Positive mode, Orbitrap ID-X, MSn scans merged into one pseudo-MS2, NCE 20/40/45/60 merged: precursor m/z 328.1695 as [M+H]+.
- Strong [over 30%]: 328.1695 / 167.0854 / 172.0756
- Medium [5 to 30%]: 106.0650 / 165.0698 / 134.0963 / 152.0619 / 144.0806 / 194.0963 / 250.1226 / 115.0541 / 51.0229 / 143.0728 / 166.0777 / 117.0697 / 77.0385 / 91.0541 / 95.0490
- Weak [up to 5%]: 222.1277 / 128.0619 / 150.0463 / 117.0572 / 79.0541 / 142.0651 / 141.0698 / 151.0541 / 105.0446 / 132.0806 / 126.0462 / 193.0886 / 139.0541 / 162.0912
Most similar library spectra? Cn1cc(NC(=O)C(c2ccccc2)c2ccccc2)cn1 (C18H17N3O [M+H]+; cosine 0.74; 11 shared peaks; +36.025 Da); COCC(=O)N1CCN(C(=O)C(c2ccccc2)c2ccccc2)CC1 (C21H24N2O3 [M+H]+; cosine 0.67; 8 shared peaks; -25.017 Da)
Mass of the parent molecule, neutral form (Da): 327.1623
Possible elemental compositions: C15H22F5NO (+0.2 ppm), C23H21NO (-0.3 ppm), C12H24ClF2N5O (-4.6 ppm); 19 CHNOPSFCl formulas within 5 ppm
Identify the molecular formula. C23H21NO
Assign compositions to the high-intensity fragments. 250.1226 C17H16NO+; 194.0963 C14H12N+; 172.0756 C11H10NO+; 167.0854 C13H11+; 165.0698 C13H9+; 144.0806 C10H10N+; 134.0963 C9H12N+; 106.0650 C7H8N+
Candidate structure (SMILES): c1cccc(C(C(=O)N2CCCc3ccccc32)c2ccccc2)c1
